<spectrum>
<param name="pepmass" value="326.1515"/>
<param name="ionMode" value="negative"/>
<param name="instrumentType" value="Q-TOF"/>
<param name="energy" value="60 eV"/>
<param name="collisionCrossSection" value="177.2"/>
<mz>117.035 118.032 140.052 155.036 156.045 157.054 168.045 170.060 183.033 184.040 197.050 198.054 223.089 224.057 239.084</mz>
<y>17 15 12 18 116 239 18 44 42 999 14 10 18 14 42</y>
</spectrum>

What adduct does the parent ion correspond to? [M-H]-. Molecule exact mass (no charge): 327.1583. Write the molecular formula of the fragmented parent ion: C18H20N3O3-. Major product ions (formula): 239.084 C14H11N2O2-, 184.040 C11H6NO2-, 183.033 C11H5NO2-, 157.054 C10H7NO-, 156.045 C10H6NO-. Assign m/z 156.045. C10H6NO-. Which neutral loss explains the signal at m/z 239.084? C4H9NO. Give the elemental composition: C18H21N3O3. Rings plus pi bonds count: 10. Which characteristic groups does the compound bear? amide, methoxy, benzene ring, piperazine. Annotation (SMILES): COc1ccccc1-c1c[nH]cc1C(=O)N1CCN(C(C)=O)CC1.
